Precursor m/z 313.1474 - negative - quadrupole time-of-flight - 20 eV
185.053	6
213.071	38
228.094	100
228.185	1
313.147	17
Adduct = [M-H]-
Formula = C17H19FN4O
Precursor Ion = C17H18FN4O-
Fragments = 228.094 C13H11FN3-, 185.053 C11H6FN2-
Smiles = Cc1cc(F)cc2c(N(C)CC(=O)NC(C)C)c(C#N)cnc12
